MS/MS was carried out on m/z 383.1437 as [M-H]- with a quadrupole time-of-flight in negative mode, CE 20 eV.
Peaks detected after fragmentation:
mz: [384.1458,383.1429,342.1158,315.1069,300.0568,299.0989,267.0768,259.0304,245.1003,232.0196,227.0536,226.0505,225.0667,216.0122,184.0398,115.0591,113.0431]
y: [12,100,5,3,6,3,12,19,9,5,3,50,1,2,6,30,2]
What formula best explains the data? C21H24N2O3S. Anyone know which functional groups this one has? amide; thioether; benzene ring; furan. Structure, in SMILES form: Cc1noc(C)c1NC(=O)c1oc2ccccc2c1CSC1CCCCC1.
